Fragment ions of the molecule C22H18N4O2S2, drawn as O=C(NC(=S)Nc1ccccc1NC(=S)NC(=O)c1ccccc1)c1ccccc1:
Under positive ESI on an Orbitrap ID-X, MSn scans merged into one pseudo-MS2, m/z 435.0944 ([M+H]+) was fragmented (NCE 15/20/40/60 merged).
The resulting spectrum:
65.038;16 92.049;9[C6H6N+] 93.057;32[C6H7N+] 105.033;40[C7H5O+] 118.052;24 151.032;100[C7H7N2S+] 238.097;7 314.041;12[C15H12N3OS2+]
